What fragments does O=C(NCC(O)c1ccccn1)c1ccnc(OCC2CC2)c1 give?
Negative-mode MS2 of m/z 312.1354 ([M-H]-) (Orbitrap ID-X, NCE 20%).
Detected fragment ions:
41.9981 4
94.0292 9
108.0448 3
120.0449 7
191.0819 46
205.0974 22
233.0927 8
276.0540 6
312.1347 100
